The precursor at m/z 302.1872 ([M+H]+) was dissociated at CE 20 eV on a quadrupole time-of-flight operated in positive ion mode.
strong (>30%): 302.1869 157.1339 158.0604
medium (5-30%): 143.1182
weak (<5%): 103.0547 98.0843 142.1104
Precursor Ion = C17H24N3O2+
Fragments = 158.0604 C10H8NO+, 157.1339 C8H17N2O+, 143.1182 C7H15N2O+, 98.0843 C5H10N2+
Formula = C17H23N3O2
Groups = methoxy, tertiary amine, benzene ring, piperazine
Smiles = COCCN1CCN(Cc2nc(-c3ccccc3)co2)CC1
Name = 1-(2-methoxyethyl)-4-[(4-phenyl-1,3-oxazol-2-yl)methyl]piperazine
